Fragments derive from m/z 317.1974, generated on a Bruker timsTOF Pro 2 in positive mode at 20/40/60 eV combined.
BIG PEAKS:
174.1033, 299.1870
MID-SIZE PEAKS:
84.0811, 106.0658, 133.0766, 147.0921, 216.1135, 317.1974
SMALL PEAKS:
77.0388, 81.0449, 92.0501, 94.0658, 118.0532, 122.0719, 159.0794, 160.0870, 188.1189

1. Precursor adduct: [M+H]+
2. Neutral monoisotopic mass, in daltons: 316.1899
3. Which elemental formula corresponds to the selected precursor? C17H25N4O2+
4. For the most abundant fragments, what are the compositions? 299.1870 C17H23N4O+; 216.1135 C12H14N3O+; 174.1033 C10H12N3+; 106.0658 C7H8N+; 84.0811 C5H10N+
5. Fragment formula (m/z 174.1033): C10H12N3+
6. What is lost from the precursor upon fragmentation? H2O (water) to 299.1870
7. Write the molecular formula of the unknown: C17H24N4O2
8. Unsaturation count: 8
9. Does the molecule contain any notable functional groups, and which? amide; alcohol; pyrazole; pyrimidine
10. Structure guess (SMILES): Cc1cc2nc(C)c(CCC(=O)NCC(O)C3CC3)c(C)n2n1
